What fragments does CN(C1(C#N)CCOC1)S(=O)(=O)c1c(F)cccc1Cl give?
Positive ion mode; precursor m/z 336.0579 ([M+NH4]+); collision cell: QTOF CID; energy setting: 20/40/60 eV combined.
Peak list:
{"x": [70.0284, 72.0453, 74.0140, 98.0610, 100.0764, 108.9851, 109.0772, 116.9913, 128.9909, 192.9512, 292.0208, 313.9985, 319.0311], "rel": [6, 7, 3, 46, 40, 4, 4, 6, 10, 4, 100, 6, 3]}
